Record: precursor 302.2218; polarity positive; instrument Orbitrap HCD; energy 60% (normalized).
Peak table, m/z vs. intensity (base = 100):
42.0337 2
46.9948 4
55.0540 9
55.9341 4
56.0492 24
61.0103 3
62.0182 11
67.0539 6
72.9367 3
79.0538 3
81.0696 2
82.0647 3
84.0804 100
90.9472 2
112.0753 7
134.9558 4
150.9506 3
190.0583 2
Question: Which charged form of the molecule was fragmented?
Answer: [M+H]+
Question: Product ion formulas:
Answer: 84.0804 C5H10N+, 56.0492 C3H6N+, 55.0540 C4H7+
Question: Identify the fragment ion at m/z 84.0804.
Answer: C5H10N+
Question: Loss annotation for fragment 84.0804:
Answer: C13H18N2O
Question: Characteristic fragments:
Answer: 84.0804 = tetrahydropyridinium (piperidine type)
Question: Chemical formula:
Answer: C18H27N3O
Question: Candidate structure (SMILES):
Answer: Cc1ccc(C)c(NC(=O)N2CCCC(N3CCCC3)C2)c1
